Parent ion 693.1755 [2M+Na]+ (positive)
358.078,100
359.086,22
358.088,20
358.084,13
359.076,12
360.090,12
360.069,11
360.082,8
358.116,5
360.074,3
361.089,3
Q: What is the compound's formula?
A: C17H18ClNO4
Q: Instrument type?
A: Bruker timsTOF Pro 2
Q: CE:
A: 40 eV
Q: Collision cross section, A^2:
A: 273.7
